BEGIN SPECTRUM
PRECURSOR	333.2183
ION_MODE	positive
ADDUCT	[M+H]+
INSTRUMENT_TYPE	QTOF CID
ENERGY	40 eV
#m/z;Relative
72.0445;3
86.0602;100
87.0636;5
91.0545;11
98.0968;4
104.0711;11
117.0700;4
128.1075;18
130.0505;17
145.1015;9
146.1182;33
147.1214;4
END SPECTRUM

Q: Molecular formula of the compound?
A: C19H28N2O3
Q: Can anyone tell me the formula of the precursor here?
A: C19H29N2O3+
Q: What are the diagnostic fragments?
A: 91.0545 = benzyl/tropylium
Q: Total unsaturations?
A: 7
Q: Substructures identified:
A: alcohol, urea, benzene ring, morpholine
Q: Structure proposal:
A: C(c1ccccc1)C1(CNC(=O)N2CCOCC2CC(C)O)CC1
Q: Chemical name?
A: N-[(1-benzylcyclopropyl)methyl]-3-(2-hydroxypropyl)morpholine-4-carboxamide
